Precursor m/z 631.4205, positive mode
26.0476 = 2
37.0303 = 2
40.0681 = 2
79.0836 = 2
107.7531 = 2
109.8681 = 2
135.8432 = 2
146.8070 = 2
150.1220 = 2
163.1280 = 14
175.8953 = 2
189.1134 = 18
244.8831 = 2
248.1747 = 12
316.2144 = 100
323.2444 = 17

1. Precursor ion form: [2M+H]+
2. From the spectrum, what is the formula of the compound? C17H25N5O
3. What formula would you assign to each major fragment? 316.2144 C17H26N5O+; 248.1747 C14H22N3O+
4. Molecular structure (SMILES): CC(C)c1nc2c([nH]1)CC(C(=O)NCCCn1cccn1)CC2
5. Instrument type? Bruker timsTOF Pro 2
6. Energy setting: 20/40/60 eV combined
7. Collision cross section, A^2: 240.4
